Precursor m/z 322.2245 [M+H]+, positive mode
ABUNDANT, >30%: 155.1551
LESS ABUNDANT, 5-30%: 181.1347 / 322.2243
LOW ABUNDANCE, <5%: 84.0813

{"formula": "C16H27N5O2", "fragments": "181.1347 C10H17N2O+; 155.1551 C9H19N2+", "rdbe": "6", "groups": "tertiary amine, urea, pyrrolidine", "smiles": "Cc1noc(CCCNC(=O)N2CCC(CN3CCCC3)C2)n1", "name": "N-[3-(3-methyl-1,2,4-oxadiazol-5-yl)propyl]-3-[(pyrrolidin-1-yl)methyl]pyrrolidine-1-carboxamide", "instrument": "Bruker timsTOF Pro 2", "collision_energy": "20 eV", "ccs": "170.9"}
